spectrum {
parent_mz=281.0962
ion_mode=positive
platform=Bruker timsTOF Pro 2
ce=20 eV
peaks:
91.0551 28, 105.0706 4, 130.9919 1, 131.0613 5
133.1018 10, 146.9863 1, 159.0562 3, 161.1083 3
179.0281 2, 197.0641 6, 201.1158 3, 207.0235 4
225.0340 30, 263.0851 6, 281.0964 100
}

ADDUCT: [M+H]+
NEUTRAL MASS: 280.0882
CANDIDATE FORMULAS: C13H16N2O3S (+2.7 ppm), C12H19Cl2FN2 (-7.2 ppm), C15H17ClO3 (+8.2 ppm), C13H19ClF2S (+9.0 ppm); 34 CHNOPSFCl formulas within 10 ppm
FORMULA: C13H16N2O3S
NEUTRAL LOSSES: C4H8 (butene) to 225.0340
RDBE: 7
SMILES: c1cc(NS(=O)(=O)c2ccccc2C(C)(C)C)no1
